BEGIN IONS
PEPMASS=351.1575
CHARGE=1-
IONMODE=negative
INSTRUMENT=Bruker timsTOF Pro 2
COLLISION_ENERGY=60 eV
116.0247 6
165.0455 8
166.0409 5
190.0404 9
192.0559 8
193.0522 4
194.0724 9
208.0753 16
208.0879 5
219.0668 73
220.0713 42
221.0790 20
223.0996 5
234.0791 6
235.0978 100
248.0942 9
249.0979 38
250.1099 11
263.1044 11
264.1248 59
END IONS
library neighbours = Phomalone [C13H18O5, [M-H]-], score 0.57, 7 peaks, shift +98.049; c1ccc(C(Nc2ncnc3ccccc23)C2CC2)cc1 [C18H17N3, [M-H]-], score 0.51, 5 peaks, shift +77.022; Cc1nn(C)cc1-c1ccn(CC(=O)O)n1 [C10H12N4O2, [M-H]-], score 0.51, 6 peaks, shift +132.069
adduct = [M-H]-
candidate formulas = C18H20N6O2 (0.0 ppm), C23H25FS (-3.8 ppm), C16H25N4O3P (-4.7 ppm); 56 CHNOPSFCl formulas within 10 ppm
formula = C18H20N6O2
fragments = 264.1248 C15H14N5-, 263.1044 C14H11N6-, 250.1099 C14H12N5-, 248.0942 C14H10N5-, 194.0724 C12H8N3-, 192.0559 C12H6N3-, 165.0455 C11H5N2-, 116.0247 C6H2N3-
smiles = CC(C)n1ncc2c(C(=O)O)cc(C=Cc3cnc(N(C)C)nc3)nc21
